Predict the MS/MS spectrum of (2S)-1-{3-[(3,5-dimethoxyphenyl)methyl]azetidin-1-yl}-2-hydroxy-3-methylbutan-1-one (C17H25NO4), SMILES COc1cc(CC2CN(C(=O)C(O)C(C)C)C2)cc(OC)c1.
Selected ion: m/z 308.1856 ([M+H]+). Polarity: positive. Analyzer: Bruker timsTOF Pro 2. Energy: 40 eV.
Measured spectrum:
91.055	81
121.065	206
129.070	88
131.086	58
133.065	76
137.060	125
144.058	94
145.065	126
146.073	74
148.088	54
149.060	77
151.075	100
159.081	227
160.089	482
161.060	244
174.068	56
175.077	104
176.084	526
189.092	391
191.108	999
